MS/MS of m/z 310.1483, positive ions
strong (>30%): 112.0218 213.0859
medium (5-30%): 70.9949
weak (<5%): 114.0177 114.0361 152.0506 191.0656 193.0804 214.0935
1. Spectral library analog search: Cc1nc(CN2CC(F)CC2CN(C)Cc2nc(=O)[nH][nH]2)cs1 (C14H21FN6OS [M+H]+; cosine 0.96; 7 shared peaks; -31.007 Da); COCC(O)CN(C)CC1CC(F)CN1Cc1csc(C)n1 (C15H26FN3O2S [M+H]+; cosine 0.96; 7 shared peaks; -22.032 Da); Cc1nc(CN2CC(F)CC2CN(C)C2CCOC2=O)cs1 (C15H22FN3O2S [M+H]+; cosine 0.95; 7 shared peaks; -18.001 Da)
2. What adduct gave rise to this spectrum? [M+H]+
3. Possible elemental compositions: C9H23N7OS2 (+1.5 ppm), C14H20FN5S (-4.3 ppm), C11H21F2N5OS (-8.0 ppm); 24 CHNOPSFCl formulas within 10 ppm
4. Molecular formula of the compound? C14H20FN5S
5. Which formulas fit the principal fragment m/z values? 214.0935 C10H15FN2S+; 213.0859 C10H14FN2S+; 193.0804 C10H13N2S+; 112.0218 C5H6NS+
6. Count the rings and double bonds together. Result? 7
7. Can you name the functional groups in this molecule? secondary amine; tertiary amine; pyrrolidine; pyrazole; thiazole
8. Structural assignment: Cc1nc(CN2CC(F)CC2CNCc2cc[nH]n2)cs1
9. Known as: {[(2S,4S)-4-fluoro-1-[(2-methyl-1,3-thiazol-4-yl)methyl]pyrrolidin-2-yl]methyl}[(1H-pyrazol-3-yl)methyl]amine
10. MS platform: Bruker timsTOF Pro 2
11. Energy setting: 40 eV
12. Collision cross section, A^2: 165.3
